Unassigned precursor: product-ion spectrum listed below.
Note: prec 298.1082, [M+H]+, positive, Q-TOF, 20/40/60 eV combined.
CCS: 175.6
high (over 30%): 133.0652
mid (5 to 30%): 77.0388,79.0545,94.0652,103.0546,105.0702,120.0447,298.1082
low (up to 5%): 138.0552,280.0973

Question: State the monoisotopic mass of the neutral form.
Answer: 297.1001
Question: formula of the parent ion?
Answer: C17H16NO4+
Question: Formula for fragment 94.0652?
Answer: C6H8N+
Question: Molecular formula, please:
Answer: C17H15NO4
Question: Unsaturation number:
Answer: 11
Question: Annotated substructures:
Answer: carboxylic acid; amide; benzene ring
Question: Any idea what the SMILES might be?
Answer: O=C(Cc1ccc2c(c1)CCO2)Nc1ccc(C(=O)O)cc1
Question: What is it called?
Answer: 4-[2-(2,3-dihydro-1-benzofuran-5-yl)acetamido]benzoic acid
